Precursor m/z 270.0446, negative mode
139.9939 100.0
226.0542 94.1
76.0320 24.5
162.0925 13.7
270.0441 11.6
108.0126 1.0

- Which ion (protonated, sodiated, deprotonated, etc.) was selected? [M-H]-
- Top-ranked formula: C11H13NO5S
- SMILES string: O=C(CS(=O)(=O)c1ccc(C(=O)O)cc1)N(C)C
- Exam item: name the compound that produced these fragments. 4-[(dimethylcarbamoyl)methanesulfonyl]benzoic acid
- MS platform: Bruker timsTOF Pro 2
- Which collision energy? stepped 20/40/60 eV
- CCS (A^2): 161.8
